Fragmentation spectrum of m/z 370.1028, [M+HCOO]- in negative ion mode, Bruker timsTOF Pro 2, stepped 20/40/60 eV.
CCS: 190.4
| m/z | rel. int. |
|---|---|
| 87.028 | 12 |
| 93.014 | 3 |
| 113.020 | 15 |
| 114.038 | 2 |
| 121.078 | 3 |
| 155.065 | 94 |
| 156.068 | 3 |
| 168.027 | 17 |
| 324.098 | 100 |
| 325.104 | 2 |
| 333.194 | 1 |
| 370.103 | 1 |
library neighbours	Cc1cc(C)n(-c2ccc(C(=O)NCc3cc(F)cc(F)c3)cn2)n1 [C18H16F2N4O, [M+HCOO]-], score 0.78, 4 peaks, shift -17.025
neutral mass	325.1060
formula	C15H17F2N3OS
smiles	Fc1cc(F)cc(CNC(=O)NC(C)c2csc(CC)n2)c1
